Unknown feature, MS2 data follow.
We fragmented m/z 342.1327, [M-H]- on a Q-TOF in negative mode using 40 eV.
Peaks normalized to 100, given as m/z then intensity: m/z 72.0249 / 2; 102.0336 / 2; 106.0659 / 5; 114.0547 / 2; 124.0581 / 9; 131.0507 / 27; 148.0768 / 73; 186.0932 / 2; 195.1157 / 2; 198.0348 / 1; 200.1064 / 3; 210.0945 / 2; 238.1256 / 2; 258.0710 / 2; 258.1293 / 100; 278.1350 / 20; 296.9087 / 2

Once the [M-H]- adduct is accounted for, M = 342.1327 + 1.0073 = 343.1400 Da.
10 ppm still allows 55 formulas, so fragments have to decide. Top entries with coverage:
C17H20F3NO3 +1.3 ppm, 98%
C12H18FN7O4 -1.3 ppm, 98%
C13H19F2N7S +2.6 ppm, 99%
C15H25N3O2S2 +3.4 ppm, 98%
Both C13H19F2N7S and C17H20F3NO3 rationalize the MS/MS pattern to the same extent, and the correct formula is C17H20F3NO3 (+1.3 ppm, RDBE 7).
Candidate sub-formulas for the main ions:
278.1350 C16H18F2NO-, loss of CHFO2
258.1293 C16H17FNO-, loss of CH2F2O2
148.0768 C9H10NO-, loss of C8H9F3O2
131.0507 C9H7O-, loss of C8H12F3NO2
106.0659 C7H8N-, loss of C10H11F3O3
Candidate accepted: C1CC(C(F)(F)F)CCC1NC(=O)CCc1ccc(C(=O)O)cc1, C17H20F3NO3.
